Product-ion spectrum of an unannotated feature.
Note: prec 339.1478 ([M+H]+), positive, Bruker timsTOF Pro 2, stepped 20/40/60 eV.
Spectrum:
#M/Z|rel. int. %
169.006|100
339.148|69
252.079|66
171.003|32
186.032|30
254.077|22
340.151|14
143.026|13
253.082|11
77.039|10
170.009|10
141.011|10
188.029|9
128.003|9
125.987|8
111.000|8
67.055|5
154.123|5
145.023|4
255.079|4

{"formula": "C17H23ClN2O3", "smiles": "COc1ccc(C(=O)NC2CCCC2N2CCC(O)C2)cc1Cl"}
